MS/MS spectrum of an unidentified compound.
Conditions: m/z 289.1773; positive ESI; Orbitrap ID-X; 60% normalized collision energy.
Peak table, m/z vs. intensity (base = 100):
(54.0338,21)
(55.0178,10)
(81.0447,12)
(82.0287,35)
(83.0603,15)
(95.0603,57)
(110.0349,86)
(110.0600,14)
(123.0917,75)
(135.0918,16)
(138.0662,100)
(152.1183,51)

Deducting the [M+H]+ adduct from the precursor gives 289.1773 - 1.0073 = 288.1700 Da.
Candidates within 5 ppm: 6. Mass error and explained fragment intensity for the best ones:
C16H23F3O -0.3 ppm, 2%
C14H20N6O +0.6 ppm, 100%
C14H28N2S2 +2.2 ppm, 37%
C11H21FN6O2 -3.4 ppm, 100%
C19H22F2 +3.7 ppm, 0%
Parsimony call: C14H20N6O (+0.6 ppm, RDBE 8) beats C11H21FN6O2, which covers the fragments equally but needs more heteroatom kinds.
Taking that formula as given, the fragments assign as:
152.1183 C8H14N3+, loss of C6H7N3O
138.0662 C6H8N3O+, loss of C8H13N3
123.0917 C7H11N2+, loss of C7H10N4O
110.0349 C4H4N3O+, loss of C10H17N3
95.0603 C5H7N2+, loss of C9H14N4O
Structural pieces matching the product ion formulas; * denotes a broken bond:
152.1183 *N1CCCC(c2ncc[nH]2)C1
138.0662 *C(=O)Cc1cn(CC)nn1
110.0349 *C(=O)Cc1cn(*)nn1
Structure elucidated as CCn1cc(CC(=O)N2CCCC(c3ncc[nH]3)C2)nn1; its formula is C14H20N6O.
Closely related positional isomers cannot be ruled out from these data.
